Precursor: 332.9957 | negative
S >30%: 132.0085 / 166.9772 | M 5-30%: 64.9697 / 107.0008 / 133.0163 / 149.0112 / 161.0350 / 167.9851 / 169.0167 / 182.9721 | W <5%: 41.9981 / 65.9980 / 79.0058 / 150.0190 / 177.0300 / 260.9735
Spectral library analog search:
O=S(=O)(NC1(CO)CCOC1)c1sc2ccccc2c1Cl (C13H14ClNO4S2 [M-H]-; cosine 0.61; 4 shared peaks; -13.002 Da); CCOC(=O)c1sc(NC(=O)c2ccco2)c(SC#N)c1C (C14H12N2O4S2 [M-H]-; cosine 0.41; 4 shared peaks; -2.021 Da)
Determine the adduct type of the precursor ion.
[M-H]-
Exact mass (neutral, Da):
334.0026
Formulas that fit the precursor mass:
C11H11ClN2O6S (+1.0 ppm), C14H8Cl2N4O2 (+1.6 ppm), C9H13ClFO8P (+2.7 ppm), C10H16Cl2O6S (-4.5 ppm); 57 CHNOPSFCl formulas within 5 ppm
Proposed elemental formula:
C11H11ClN2O6S
Which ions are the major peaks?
260.9735 C8H6ClN2O4S-; 167.9851 C7H3ClNO2-; 132.0085 C7H2NO2-; 64.9697 HO2S-
Annotated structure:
S(=O)(=O)(c1cc2oc(=O)[nH]c2cc1Cl)N(C)CCC(=O)O
Which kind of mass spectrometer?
Orbitrap ID-X
Which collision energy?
NCE 60%
